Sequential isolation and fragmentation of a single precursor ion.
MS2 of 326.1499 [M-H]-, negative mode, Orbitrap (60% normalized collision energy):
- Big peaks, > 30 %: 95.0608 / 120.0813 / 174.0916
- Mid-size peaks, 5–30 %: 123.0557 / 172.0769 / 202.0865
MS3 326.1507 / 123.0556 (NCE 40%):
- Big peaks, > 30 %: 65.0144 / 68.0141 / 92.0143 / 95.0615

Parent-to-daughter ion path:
C18H20N3O3-, minus C12H13NO2 gives C6H7N2O-
Question: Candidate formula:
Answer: C18H21N3O3
Question: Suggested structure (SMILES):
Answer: CC(=NNC(=O)CCC(=O)Nc1ccc(C)c(C)c1)c1ccco1
